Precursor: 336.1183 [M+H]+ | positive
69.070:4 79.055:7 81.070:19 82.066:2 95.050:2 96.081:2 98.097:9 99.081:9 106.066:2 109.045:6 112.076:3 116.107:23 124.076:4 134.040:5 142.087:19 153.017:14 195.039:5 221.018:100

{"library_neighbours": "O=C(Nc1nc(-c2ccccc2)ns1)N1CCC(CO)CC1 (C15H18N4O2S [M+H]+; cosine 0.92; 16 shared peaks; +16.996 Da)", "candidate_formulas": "C11H21F3NO5P (+0.2 ppm), C16H18FN3O2S (+1.9 ppm), C11H18F5N3OS (+5.8 ppm), C14H22ClNO6 (-7.6 ppm), C11H16F3N7S (-8.9 ppm); 69 CHNOPSFCl formulas within 10 ppm", "formula": "C16H18FN3O2S", "groups": "alcohol; urea; benzene ring; piperidine; thiazole; aryl fluoride", "smiles": "O=C(Nc1ncc(-c2ccccc2F)s1)N1CCC(CO)CC1", "name": "N-[5-(2-fluorophenyl)-1,3-thiazol-2-yl]-4-(hydroxymethyl)piperidine-1-carboxamide", "instrument": "Bruker timsTOF Pro 2", "collision_energy": "40 eV", "ccs": "182.4"}
